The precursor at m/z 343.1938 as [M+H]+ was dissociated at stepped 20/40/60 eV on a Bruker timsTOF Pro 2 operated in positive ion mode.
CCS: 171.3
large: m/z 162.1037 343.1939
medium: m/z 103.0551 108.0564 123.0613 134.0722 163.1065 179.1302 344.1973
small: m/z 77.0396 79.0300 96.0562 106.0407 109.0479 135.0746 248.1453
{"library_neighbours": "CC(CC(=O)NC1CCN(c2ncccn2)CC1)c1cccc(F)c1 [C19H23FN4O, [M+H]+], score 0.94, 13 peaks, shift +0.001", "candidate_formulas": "C19H23FN4O (+2.7 ppm), C12H31N4O3PS (+3.1 ppm), C9H21F3N10O (+3.9 ppm), C17H33Cl2FO (-8.0 ppm); 41 CHNOPSFCl formulas within 10 ppm", "formula": "C19H23FN4O", "smiles": "CC(CC(=O)NC1CCCN(c2ncccn2)C1)c1cccc(F)c1"}
